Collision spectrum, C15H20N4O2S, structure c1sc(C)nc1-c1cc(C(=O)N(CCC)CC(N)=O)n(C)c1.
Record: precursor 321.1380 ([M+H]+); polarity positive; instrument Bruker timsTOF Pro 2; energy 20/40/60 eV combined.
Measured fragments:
109.012 18
136.023 30
177.049 15
177.061 5
205.043 100
304.112 19
